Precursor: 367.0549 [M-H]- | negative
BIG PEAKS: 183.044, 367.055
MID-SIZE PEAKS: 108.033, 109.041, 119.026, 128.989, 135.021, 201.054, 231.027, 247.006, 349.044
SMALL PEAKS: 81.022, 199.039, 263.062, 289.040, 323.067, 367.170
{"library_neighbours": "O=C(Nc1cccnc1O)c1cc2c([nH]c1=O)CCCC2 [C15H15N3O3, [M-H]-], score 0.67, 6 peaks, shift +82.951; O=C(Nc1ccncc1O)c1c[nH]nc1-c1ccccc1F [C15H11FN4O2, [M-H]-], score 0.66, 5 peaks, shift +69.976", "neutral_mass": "368.0613", "candidate_formulas": "C12H16ClF2N4O3P (+1.4 ppm), C14H16N4O4S2 (+2.4 ppm), C13H20O8S2 (+6.0 ppm); 175 CHNOPSFCl formulas within 10 ppm", "formula": "C14H16N4O4S2", "fragments": "231.027 C8H11N2O2S2-, 135.021 C6H3N2O2-, 109.041 C5H5N2O-", "smiles": "O=C(Nc1cnccc1O)c1cc(S(=O)(=O)N2CCSCC2)c[nH]1", "instrument": "Bruker timsTOF Pro 2", "collision_energy": "20/40/60 eV combined", "ccs": "184.4"}
